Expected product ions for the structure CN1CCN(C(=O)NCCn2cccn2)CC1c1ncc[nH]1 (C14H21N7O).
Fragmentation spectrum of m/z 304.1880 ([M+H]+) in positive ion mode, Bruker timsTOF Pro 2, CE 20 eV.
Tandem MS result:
**ABUNDANT (> 30 %)** 304.189 / 236.151 / 167.130 / 99.092
**LESS ABUNDANT (5–30 %)** 168.114 / 138.067
**LOW ABUNDANCE (≤ 5 %)** 193.109
CCS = 167.1
